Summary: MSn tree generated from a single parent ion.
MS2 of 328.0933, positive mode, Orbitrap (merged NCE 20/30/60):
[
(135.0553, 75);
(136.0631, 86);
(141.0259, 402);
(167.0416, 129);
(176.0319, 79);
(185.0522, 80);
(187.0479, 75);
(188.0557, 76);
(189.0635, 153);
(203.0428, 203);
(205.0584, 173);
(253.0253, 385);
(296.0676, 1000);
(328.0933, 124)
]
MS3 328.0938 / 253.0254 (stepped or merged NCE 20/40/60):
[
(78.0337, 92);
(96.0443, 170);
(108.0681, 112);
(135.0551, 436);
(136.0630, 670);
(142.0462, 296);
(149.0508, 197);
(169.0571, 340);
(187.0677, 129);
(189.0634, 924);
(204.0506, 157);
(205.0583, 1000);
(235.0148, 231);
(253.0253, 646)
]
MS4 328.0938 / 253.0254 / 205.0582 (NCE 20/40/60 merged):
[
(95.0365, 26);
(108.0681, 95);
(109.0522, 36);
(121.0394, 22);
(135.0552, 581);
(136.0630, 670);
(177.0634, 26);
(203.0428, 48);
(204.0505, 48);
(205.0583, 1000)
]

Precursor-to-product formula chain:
C11H17F3N3O3S+, minus C3H9NO gives C8H8F3N2O2S+, minus OS gives C8H8F3N2O+
What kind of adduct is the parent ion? [M+H]+. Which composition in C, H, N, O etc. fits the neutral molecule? C11H16F3N3O3S. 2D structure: CCNS(=O)(=O)c1ccc(C(F)(F)F)nc1NCCOC.
